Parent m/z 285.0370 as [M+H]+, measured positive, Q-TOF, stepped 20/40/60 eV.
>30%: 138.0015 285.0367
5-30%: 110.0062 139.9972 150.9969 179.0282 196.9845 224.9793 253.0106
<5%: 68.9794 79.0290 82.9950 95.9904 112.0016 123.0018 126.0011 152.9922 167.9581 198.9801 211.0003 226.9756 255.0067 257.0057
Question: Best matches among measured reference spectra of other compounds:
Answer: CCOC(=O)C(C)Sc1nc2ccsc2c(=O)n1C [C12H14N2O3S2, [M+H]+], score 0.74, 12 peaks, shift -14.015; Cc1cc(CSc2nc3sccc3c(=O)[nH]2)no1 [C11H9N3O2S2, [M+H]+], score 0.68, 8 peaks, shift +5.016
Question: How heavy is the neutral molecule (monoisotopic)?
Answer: 284.0289
Question: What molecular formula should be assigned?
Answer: C11H12N2O3S2
Question: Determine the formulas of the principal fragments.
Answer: 253.0106 C10H9N2O2S2+; 224.9793 C8H5N2O2S2+; 196.9845 C7H5N2OS2+; 179.0282 C8H7N2OS+; 150.9969 C6H3N2OS+
Question: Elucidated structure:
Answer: CCn1c(SCC(=O)OC)nc2ccsc2c1=O
